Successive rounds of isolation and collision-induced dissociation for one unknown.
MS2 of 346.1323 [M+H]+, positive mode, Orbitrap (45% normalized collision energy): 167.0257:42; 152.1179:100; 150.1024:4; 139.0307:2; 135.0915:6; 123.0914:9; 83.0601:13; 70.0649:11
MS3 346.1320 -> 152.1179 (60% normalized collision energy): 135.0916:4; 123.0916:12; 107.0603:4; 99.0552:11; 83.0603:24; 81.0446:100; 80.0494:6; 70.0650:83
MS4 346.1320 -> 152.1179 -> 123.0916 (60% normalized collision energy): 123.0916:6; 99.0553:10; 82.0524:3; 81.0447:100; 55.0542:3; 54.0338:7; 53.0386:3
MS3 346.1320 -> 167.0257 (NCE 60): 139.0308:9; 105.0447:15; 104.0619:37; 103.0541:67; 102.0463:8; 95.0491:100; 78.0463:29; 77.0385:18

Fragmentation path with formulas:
C18H21ClN3O2+ -(C10H7ClO2)-> C8H14N3+ -(CH3N)-> C7H11N2+
C18H21ClN3O2+ -(C9H13N3O)-> C9H8ClO+
1. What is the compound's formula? C18H20ClN3O2
2. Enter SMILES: c1(Cl)cc2c(c(CC(=O)N3CCCC(c4ccn[nH]4)C3)c1)OCC2
